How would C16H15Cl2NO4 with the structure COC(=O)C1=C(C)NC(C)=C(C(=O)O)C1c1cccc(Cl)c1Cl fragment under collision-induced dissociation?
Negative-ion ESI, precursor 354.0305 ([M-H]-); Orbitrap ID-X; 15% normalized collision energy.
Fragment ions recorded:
- S >30%: 208.0606 [C10H10NO4-]
- M 5-30%: 150.0554 [C8H8NO2-]	164.0710 [C9H10NO2-]
